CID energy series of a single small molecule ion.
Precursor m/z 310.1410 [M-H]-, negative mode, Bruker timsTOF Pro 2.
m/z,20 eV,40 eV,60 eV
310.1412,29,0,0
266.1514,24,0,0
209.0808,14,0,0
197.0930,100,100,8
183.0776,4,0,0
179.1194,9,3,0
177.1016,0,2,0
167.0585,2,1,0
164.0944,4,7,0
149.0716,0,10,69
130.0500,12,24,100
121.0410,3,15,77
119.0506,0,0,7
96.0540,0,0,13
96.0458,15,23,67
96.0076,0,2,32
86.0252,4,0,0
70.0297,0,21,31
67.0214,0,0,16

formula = C14H21N3O5
smiles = CC(C)(C)c1noc(CCC(=O)N2CCOCC2C(=O)O)n1
